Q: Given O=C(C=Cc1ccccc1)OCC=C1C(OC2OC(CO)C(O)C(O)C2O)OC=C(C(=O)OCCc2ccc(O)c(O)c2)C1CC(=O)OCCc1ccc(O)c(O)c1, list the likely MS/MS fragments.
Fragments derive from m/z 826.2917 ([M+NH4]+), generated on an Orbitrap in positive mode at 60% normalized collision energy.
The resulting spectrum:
Ion m/z;abundance
65.038;12
91.054;81
95.049;7
103.054;39
119.049;37
131.049;47
137.059;100
167.034;29
